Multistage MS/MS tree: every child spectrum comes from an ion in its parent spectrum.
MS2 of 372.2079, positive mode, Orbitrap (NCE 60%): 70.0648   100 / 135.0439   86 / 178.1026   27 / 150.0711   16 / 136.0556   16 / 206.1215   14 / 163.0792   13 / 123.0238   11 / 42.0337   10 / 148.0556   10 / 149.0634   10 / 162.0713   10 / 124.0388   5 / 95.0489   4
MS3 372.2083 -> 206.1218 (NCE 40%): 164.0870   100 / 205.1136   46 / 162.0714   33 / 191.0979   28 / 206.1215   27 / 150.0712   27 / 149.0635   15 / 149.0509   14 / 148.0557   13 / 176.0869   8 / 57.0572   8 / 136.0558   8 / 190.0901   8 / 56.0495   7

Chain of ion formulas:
C21H27FN3O2+ -(C9H12NO2)-> C12H15FN2+
Question: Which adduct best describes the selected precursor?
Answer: [M+H]+
Question: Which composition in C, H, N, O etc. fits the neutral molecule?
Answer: C21H26FN3O2
Question: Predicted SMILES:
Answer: COc1ccccc1C(=O)NC(C)c1cc(F)ccc1N1CCN(C)CC1
